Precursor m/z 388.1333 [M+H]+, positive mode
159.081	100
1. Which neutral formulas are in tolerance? C19H21N3O4S (+1.9 ppm), C11H22F5N3O4S (+2.3 ppm), C11H20ClF2N7O4 (+6.9 ppm); 125 CHNOPSFCl formulas within 10 ppm
2. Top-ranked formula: C19H21N3O4S
3. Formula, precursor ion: C19H22N3O4S+
4. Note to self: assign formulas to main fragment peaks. 159.081 C11H11O+
5. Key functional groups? sulfonamide; urea; benzene ring
6. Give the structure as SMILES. O=C1NC2CC(C)(Oc3cc(C)ccc32)N1Cc1ccc(S(N)(=O)=O)cc1
7. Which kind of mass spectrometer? Bruker timsTOF Pro 2
8. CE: 40 eV
9. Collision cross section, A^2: 192.6
